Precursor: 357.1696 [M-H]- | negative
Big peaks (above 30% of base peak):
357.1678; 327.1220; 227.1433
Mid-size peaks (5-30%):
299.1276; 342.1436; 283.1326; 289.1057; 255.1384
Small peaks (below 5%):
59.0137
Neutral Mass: 358.1780
Candidate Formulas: C14H29ClF2N4S (-0.2 ppm), C15H27N4O4P (-0.3 ppm), C21H26O5 (-3.2 ppm), C12H28FN4O5P (-3.5 ppm), C19H25F3O3 (+3.6 ppm); 30 CHNOPSFCl formulas within 5 ppm
Formula: C21H26O5
Class: Phenylpropanoids and polyketides > Diarylheptanoids > Cyclic diarylheptanoids
Smiles: COc1c2cc(c(O)c1OC)-c1cc(ccc1O)CCC(O)CCCC2
Instrument: Orbitrap ID-X
Collision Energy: stepped or merged NCE 20/45/60
